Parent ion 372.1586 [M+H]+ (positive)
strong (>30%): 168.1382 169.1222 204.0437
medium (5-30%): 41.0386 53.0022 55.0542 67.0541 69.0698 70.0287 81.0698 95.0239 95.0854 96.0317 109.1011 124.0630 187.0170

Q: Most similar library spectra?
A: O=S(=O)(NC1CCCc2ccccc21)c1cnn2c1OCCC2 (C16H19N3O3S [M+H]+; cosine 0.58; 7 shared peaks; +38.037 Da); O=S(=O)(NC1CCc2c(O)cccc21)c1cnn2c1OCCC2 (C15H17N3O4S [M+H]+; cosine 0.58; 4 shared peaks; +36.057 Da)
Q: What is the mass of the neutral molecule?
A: 371.1515
Q: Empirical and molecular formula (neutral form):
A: C16H25N3O5S
Q: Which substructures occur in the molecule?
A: amide, sulfonamide, pyrazole
Q: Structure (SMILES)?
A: CC(C)C1CC(CC(=O)NS(=O)(=O)c2cnn3c2OCCC3)CCO1
Q: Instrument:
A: Orbitrap ID-X, MSn scans merged into one pseudo-MS2
Q: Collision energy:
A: NCE 15/20/40/60 merged
